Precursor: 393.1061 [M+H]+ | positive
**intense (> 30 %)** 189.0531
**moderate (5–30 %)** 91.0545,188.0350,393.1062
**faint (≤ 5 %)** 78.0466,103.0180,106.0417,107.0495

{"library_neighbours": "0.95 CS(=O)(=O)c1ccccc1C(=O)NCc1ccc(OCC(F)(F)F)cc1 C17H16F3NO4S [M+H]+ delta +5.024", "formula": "C19H15F3N2O4", "fragments": "189.0531 C9H8F3O+; 107.0495 C7H7O+; 91.0545 C7H7+; 78.0466 C6H6+", "smiles": "O=C(NCc1cccc(OCC(F)(F)F)c1)c1ccc2c(c1)C(=O)N(C)C2=O", "instrument": "Bruker timsTOF Pro 2", "collision_energy": "stepped 20/40/60 eV", "ccs": "195.4"}
